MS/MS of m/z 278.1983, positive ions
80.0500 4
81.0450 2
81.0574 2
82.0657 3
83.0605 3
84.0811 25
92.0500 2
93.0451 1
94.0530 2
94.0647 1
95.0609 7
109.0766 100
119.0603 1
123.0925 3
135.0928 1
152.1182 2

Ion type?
[M+H]+
Uncharged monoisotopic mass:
277.1903
Formulas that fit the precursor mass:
C11H24FN5O2 (-1.4 ppm), C14H23N5O (+2.8 ppm), C14H31NS2 (+4.4 ppm), C13H27NO5 (+7.6 ppm), C11H27N5OS (-9.4 ppm); 7 CHNOPSFCl formulas within 10 ppm
Give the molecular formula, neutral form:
C14H23N5O
Can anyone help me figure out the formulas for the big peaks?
109.0766 C6H9N2+; 95.0609 C5H7N2+; 84.0811 C5H10N+; 82.0657 C5H8N+; 80.0500 C5H6N+
How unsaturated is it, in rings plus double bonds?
6
What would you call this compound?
N-[2-(1-aminocyclopropyl)ethyl]-1-methyl-1H,4H,5H,6H,7H,8H-pyrazolo[4,3-c]azepine-5-carboxamide
SMILES:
Cn1ncc2c1CCCN(C(=O)NCCC1(N)CC1)C2
Instrument:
Bruker timsTOF Pro 2
Energy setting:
60 eV
Collision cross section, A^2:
166.1
